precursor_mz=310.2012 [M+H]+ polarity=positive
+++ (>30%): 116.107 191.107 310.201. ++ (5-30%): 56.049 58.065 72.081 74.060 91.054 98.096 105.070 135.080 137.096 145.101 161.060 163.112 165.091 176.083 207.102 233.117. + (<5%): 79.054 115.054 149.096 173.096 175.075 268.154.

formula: C17H27NO4
precursor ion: C17H28NO4+
fragments: 233.117 C14H17O3+; 191.107 C12H15O2+; 176.083 C11H12O2+; 165.091 C10H13O2+; 116.107 C6H14NO+; 98.096 C6H12N+; 72.081 C4H10N+; 56.049 C3H6N+
class: Benzenoids / Phenol esters
name: Metipranolol
smiles: CC(=O)Oc1c(C)cc(OCC(O)CNC(C)C)c(C)c1C
instrument: Orbitrap ID-X, MSn scans merged into one pseudo-MS2
collision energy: stepped or merged NCE 20/30/40/60
